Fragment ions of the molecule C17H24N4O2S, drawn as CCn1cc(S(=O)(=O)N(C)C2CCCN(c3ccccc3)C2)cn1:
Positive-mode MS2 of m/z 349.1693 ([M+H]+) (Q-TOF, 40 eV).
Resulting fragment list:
strong (>30%): 132.0819 [C9H10N+] 160.1131 [C11H14N+]
medium (5-30%): 104.0506 [C7H6N+] 106.0663 [C7H8N+] 118.0661 [C8H8N+] 130.0662 [C9H8N+] 146.0974 [C10H12N+] 158.0975 [C11H12N+] 159.0233
weak (<5%): 77.0400 [C6H5+] 119.0736 [C8H9N+]
